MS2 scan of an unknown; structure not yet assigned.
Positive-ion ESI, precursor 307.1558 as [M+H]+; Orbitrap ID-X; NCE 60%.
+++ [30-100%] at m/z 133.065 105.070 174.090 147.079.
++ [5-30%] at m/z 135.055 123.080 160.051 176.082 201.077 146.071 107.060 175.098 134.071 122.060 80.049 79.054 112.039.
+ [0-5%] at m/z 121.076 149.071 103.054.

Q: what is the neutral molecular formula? C18H18N4O
Groups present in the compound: amide, benzene ring, pyridine, imidazole
Deduced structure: Cc1ccc(C)c(C(=O)Nc2ccc(-n3ccnc3C)nc2)c1
